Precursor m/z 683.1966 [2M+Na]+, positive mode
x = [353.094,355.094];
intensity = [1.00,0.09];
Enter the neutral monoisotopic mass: 330.1038. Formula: C17H18N2O3S. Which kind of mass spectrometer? Bruker timsTOF Pro 2. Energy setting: 40 eV. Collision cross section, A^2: 248.7.
